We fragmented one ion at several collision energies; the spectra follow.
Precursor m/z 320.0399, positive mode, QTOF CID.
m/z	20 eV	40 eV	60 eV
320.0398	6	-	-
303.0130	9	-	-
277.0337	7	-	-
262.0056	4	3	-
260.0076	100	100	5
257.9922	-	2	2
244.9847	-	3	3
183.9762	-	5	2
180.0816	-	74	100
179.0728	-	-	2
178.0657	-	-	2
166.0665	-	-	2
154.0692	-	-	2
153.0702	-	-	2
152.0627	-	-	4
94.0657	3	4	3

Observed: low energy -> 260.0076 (C13H11BrN+) base peak; high energy -> 180.0816 (C13H10N+) base peak.
- Identify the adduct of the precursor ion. [M+H]+
- Fragment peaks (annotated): 260.0076 C13H11BrN+; 180.0816 C13H10N+
- Give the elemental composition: C14H14BrN3O
- Predicted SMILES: O=C(N)NC(Cc1ccccn1)c1ccc(Br)cc1
